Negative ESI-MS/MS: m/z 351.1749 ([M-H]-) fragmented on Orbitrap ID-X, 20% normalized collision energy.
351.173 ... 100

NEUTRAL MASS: 352.1821
CANDIDATE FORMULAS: C18H28N2O3S (+0.3 ppm), C16H30F2N2S2 (+0.9 ppm), C18H25F5O (-1.1 ppm), C17H30ClFO4 (+1.5 ppm), C26H24O (-1.5 ppm); 25 CHNOPSFCl formulas within 5 ppm
FORMULA: C18H28N2O3S
